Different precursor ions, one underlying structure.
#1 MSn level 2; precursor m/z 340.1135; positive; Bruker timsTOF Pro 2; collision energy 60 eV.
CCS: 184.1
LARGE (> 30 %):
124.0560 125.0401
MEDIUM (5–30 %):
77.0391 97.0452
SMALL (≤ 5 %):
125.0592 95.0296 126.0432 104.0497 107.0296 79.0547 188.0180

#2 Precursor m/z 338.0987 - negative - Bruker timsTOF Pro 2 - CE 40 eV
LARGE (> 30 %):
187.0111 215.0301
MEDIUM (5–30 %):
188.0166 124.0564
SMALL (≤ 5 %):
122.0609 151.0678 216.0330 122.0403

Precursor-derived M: 339.1062 from 340.1135 as [M+H]+; 339.1060 from 338.0987 as [M-H]-.
1. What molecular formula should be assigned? C15H18FN3O3S
2. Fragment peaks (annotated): from the [M+H]+ precursor, 124.0560 C7H7FN+; 97.0452 C6H6F+; 95.0296 C6H4F+; 77.0391 C6H5+
3. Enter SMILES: NS(=O)(=O)c1ccc(CNCc2noc3c2CCCC3)c(F)c1
4. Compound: 3-fluoro-4-({[(4,5,6,7-tetrahydro-1,2-benzoxazol-3-yl)methyl]amino}methyl)benzene-1-sulfonamide
